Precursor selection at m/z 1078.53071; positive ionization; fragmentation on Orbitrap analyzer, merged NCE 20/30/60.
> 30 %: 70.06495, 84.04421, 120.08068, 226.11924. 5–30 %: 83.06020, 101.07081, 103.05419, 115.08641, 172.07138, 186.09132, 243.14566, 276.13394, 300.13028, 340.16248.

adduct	[M+H]+
formula	C50H71N13O14
diagnostic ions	120.08068 = phenylalanine immonium; 70.06495 = pyrrolinium (proline/pyrrolidine immonium)
name	Nucleoprotein (396-404)
smiles	CCC(C)C(NC(=O)C(Cc1ccccc1)NC(=O)C(CCC(N)=O)NC(=O)CNC(=O)C(CC(N)=O)NC(=O)C(CCC(N)=O)NC(=O)C1CCCN1C(=O)C(CCC(N)=O)NC(=O)C(N)Cc1ccccc1)C(=O)O
